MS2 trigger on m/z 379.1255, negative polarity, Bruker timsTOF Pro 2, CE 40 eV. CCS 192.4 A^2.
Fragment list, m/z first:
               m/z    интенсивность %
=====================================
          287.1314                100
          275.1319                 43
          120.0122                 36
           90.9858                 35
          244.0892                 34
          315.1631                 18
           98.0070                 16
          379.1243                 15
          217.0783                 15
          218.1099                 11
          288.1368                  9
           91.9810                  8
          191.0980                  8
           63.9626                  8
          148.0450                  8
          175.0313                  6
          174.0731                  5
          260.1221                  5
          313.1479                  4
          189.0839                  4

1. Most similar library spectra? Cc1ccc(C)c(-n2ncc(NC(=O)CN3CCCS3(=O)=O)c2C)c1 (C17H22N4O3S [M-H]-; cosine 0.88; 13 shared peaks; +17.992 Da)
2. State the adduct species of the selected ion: [M-H]-
3. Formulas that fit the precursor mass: C16H20N4O7 (-1.1 ppm), C17H21FN4O3S (+2.5 ppm), C11H24Cl2F2N6O2 (+5.8 ppm); 133 CHNOPSFCl formulas within 10 ppm
4. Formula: C17H21FN4O3S
5. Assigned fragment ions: 315.1631 C17H20FN4O-, 287.1314 C15H16FN4O-, 275.1319 C14H16FN4O-, 244.0892 C13H11FN3O-, 218.1099 C12H13FN3-, 217.0783 C12H10FN2O-, 120.0122 C3H6NO2S-, 90.9858 C2H3O2S-
6. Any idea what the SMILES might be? c1(-n2ncc(NC(=O)CN3CCCS3(=O)=O)c2CCC)ccc(F)cc1
